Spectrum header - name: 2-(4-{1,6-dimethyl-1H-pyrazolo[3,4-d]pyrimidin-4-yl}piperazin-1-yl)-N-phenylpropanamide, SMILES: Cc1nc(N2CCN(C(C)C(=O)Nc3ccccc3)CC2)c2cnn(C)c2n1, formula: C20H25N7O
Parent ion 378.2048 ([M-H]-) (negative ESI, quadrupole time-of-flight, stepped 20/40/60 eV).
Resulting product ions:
mz <- c(378.205, 162.079, 92.051, 121.052, 259.168, 285.146, 188.094, 231.136, 146.061, 189.102, 147.055, 96.045)
intensity <- c(100, 77, 23, 11, 9, 9, 7, 7, 5, 4, 3, 3)
label <- c("C20H24N7O-", "C7H8N5-", "C6H6N-", NA, "C13H19N6-", "C14H17N6O-", "C9H10N5-", "C11H15N6-", "C9H8NO-", "C11H13N2O-", "C8H7N2O-", "C5H6NO-")
Collision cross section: 203.5
